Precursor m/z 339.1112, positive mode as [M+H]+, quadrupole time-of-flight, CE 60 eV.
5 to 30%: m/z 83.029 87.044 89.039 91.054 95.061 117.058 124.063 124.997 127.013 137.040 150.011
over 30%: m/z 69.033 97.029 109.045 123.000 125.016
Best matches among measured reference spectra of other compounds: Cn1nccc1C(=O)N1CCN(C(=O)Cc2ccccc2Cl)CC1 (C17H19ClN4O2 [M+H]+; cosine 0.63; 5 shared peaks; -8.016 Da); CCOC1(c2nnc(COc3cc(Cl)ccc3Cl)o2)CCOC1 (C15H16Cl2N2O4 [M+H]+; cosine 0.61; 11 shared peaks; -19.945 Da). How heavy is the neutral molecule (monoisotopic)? 338.1033. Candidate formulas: C16H19ClN2O4 (+1.7 ppm), C10H20ClN6O3P (+4.8 ppm), C15H14N8S (-6.8 ppm); 80 CHNOPSFCl formulas within 10 ppm. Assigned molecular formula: C16H19ClN2O4. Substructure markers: 125.016 = chlorobenzyl. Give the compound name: 2-[(2-chloro-6-methylphenoxy)methyl]-5-(3-ethoxyoxolan-3-yl)-1,3,4-oxadiazole. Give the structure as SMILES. CCOC1(c2nnc(COc3c(C)cccc3Cl)o2)CCOC1.
